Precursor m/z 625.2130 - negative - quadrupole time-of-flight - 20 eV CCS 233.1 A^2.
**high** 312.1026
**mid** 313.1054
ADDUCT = [2M-H]-
NEUTRAL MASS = 313.1096
FORMULA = C13H19N3O4S
FRAGMENTS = 312.1026 C13H18N3O4S-
